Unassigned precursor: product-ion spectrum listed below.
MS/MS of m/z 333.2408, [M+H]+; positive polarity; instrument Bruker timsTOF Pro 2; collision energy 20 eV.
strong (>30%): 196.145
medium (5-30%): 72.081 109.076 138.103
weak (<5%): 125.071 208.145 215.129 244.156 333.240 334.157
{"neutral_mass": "332.2325", "fragments": "196.145 C10H18N3O+; 138.103 C7H12N3+; 72.081 C4H10N+", "formula": "C17H28N6O", "rdbe": "7", "groups": "secondary amine; tertiary amine; morpholine; pyrazole", "smiles": "c1cc(CNCC2OCCN(CC)C2c2cnn(C)c2)n(CC)n1"}
